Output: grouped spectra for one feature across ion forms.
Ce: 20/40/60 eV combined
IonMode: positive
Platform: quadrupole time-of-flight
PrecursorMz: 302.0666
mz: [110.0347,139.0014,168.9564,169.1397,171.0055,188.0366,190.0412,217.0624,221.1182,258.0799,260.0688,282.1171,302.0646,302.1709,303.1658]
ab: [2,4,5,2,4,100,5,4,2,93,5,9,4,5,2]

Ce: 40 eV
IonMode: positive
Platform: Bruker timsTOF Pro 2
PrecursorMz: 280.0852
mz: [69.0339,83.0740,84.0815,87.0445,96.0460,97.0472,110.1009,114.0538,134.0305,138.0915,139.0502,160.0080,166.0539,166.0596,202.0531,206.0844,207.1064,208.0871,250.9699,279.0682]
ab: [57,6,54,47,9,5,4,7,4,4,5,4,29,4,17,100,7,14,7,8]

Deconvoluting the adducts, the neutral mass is 279.0774 from 302.0666 as [M+Na]+, 279.0779 from 280.0852 as [M+H]+.
Q: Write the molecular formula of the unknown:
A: C10H17NO6S
Q: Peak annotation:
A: from the [M+H]+ precursor, 206.0844 C8H16NO3S+; 166.0539 C5H12NO3S+; 87.0445 C4H7O2+; 84.0815 C5H10N+; 69.0339 C4H5O+
Q: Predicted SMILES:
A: COC1CS(=O)(=O)CC1NC(=O)C(C)(C)C(=O)O
Q: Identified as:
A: 2-[(4-methoxy-1,1-dioxo-1lambda6-thiolan-3-yl)carbamoyl]-2,2-dimethylacetic acid
